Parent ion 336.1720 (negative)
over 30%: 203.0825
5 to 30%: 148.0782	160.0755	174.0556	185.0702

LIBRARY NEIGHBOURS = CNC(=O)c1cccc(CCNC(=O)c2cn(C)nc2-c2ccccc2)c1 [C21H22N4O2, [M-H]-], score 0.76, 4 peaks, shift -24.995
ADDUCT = [M-H]-
NEUTRAL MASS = 337.1790
FORMULA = C20H23N3O2
FRAGMENTS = 203.0825 C11H11N2O2-; 185.0702 C11H9N2O-; 174.0556 C10H8NO2-; 160.0755 C10H10NO-; 148.0782 C9H10NO-
SMILES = CNC(=O)c1cccc(CCNC(=O)N2CCc3ccccc3C2)c1
INSTRUMENT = Bruker timsTOF Pro 2
COLLISION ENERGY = stepped 20/40 eV
CCS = 179.7
